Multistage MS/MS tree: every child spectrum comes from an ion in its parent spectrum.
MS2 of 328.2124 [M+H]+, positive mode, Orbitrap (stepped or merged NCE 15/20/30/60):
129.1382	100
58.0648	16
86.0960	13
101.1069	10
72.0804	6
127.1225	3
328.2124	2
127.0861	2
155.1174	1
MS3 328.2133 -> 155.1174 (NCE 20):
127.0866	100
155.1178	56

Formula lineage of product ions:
C18H26N5O+ -(C10H11N3)-> C8H15N2O+
FORMULA: C18H25N5O
SMILES: CCN1CCCN(C(=O)Nc2cnn(Cc3ccccc3)c2)CC1
